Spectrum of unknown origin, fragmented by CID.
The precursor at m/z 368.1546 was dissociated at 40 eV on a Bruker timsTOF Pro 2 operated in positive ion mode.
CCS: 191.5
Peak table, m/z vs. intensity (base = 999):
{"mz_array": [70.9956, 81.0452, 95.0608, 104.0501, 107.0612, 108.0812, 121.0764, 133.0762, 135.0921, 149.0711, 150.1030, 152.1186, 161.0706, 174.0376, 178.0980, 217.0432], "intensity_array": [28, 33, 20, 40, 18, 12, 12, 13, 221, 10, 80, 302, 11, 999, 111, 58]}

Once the [M+H]+ adduct is accounted for, M = 368.1546 - 1.0073 = 367.1473 Da.
Formula: C19H21N5OS, +1.7 ppm, RDBE 12 (one of 73 candidates at 10 ppm).
Proposed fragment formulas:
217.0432 C11H9N2OS+, loss of C8H13N3
178.0980 C9H12N3O+, loss of C10H10N2S
174.0376 C10H8NS+, loss of C9H14N4O
152.1186 C8H14N3+, loss of C11H8N2OS
150.1030 C8H12N3+, loss of C11H10N2OS
135.0921 C8H11N2+, loss of C11H11N3OS
104.0501 C7H6N+, loss of C12H16N4OS
81.0452 C4H5N2+, loss of C15H17N3OS
Structure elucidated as O=C(NCc1csc(-c2ccccc2)n1)N1CCC(c2ccn[nH]2)CC1; its formula is C19H21N5OS.
